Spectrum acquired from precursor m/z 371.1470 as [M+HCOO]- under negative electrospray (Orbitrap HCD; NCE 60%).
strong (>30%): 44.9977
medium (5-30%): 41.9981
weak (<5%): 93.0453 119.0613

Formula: C16H18N6O2
Groups: amide; pyridine; piperazine; pyrimidine
Smiles: Cc1ncncc1C(=O)N1CCN(c2ncccc2C(N)=O)CC1
